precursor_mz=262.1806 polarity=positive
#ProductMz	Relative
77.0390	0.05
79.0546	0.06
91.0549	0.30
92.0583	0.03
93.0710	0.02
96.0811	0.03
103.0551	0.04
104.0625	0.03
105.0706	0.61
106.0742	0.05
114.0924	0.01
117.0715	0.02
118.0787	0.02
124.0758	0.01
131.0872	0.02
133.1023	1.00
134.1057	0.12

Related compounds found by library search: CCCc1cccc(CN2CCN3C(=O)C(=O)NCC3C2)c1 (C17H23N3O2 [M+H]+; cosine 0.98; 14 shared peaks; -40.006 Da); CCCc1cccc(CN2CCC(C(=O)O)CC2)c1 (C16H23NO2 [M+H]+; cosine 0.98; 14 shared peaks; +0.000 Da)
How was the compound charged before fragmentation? [M+H]+
Anyone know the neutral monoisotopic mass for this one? 261.1729
Give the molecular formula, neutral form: C16H23NO2
Which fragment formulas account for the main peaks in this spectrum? 133.1023 C10H13+, 105.0706 C8H9+, 91.0549 C7H7+
Any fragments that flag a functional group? 91.0549 = benzyl/tropylium, 77.0390 = phenyl
Give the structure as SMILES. CCCc1cccc(CN2CC(C(C)C(=O)O)C2)c1
Instrument: Bruker timsTOF Pro 2
Which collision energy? 40 eV
Collision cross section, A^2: 163.3
